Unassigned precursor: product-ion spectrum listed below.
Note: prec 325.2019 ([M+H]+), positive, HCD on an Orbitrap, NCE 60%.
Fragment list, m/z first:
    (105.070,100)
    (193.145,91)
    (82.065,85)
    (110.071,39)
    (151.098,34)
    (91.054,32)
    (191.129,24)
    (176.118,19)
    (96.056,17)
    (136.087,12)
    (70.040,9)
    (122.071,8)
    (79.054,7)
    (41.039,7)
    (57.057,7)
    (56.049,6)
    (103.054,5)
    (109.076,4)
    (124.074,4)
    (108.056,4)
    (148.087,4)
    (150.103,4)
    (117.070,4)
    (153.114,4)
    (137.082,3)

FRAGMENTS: 193.145 C10H17N4+, 151.098 C7H11N4+, 110.071 C5H8N3+, 105.070 C8H9+, 82.065 C5H8N+
DIAGNOSTIC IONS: 91.054 = benzyl/tropylium
FORMULA: C19H24N4O
RDBE: 10
GROUPS: amide, benzene ring, piperidine
SMILES: O=C(CCc1ccccc1)N1CCC(c2nncn2C2CC2)CC1
